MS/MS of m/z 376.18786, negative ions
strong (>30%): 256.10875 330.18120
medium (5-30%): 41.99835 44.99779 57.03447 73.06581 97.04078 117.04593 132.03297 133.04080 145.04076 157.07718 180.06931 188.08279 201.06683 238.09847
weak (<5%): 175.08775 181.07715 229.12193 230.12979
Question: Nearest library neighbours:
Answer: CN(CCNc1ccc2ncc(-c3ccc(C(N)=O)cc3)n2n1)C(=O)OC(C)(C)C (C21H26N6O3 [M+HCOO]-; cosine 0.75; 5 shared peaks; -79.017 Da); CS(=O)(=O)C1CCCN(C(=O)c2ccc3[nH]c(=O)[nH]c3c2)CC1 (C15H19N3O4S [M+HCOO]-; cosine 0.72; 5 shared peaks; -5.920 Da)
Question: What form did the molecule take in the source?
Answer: [M+HCOO]-
Question: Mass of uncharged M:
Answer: 331.1896
Question: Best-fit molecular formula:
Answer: C18H25N3O3
Question: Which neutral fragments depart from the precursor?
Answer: CH2O2 (formic acid from the adduct) to 330.18120
Question: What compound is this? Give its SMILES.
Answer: CC(C)(C)OC(=O)N1CC(Nc2ccccc2NC(=O)C2CC2)C1
Question: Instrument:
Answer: Orbitrap ID-X, MSn scans merged into one pseudo-MS2
Question: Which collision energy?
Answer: NCE 15/20/40/60 merged
